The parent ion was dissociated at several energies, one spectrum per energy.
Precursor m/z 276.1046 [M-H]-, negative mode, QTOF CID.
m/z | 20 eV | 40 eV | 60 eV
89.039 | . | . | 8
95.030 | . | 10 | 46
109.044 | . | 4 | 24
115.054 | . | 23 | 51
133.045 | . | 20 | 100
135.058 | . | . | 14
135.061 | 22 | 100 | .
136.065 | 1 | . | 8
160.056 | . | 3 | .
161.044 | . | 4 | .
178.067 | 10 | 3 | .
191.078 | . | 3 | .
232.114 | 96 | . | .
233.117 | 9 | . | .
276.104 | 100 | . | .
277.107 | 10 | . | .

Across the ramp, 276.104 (C15H15FNO3-) is the base peak at the low end and 133.045 (C9H6F-) at the high end.
Annotate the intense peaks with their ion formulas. 232.114 C14H15FNO-, 178.067 C10H9FNO-, 135.061 C9H8F-, 133.045 C9H6F-, 115.054 C9H7-, 109.044 C7H6F-, 95.030 C6H4F-. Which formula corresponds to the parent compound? C15H16FNO3. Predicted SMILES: O=C(O)C1CCN(C(=O)C2CC2c2cccc(F)c2)C1.
